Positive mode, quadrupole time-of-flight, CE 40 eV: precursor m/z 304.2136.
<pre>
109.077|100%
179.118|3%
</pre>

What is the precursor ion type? [M+H]+. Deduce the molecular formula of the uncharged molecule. C16H25N5O. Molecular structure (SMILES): c1cn(CC)c(C2OCCCC2NCc2cnn(C)c2C)n1.
